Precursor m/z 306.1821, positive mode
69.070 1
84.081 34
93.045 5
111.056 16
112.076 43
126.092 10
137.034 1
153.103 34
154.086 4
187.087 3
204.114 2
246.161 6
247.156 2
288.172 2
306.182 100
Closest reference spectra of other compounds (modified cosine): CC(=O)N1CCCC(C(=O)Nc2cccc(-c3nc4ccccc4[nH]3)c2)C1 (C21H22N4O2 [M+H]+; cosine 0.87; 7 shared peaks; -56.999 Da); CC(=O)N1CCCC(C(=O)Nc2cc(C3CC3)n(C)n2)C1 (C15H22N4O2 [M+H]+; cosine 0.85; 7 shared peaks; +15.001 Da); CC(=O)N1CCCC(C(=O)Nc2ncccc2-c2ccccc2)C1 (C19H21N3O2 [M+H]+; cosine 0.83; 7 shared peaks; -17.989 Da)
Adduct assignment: [M+H]+
Mass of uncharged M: 305.1739
Suggest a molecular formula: C16H23N3O3
Peak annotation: 153.103 C8H13N2O+; 126.092 C7H12NO+; 112.076 C6H10NO+; 111.056 C5H7N2O+; 84.081 C5H10N+
What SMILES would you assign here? CCCn1cc(NC(=O)C2CCCN(C(C)=O)C2)ccc1=O
Which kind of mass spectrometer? Bruker timsTOF Pro 2
Energy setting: 20/40/60 eV combined
CCS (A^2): 173.8
